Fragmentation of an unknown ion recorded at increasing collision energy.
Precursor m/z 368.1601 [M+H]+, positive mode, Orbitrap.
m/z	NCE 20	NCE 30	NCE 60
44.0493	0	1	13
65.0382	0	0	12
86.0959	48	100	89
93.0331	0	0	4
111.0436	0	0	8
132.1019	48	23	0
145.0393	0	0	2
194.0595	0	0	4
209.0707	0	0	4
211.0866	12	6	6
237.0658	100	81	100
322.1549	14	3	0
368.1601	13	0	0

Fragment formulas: 322.1549 C19H20N3O2+; 237.0658 C14H9N2O2+; 211.0866 C13H11N2O+; 132.1019 C6H14NO2+; 86.0959 C5H12N+; 65.0382 C5H5+; 44.0493 C2H6N+. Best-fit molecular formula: C20H21N3O4. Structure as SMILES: O=C(O)C(CC(C)C)NC(=O)Nc1cccc(-c2nc3ccccc3o2)c1.
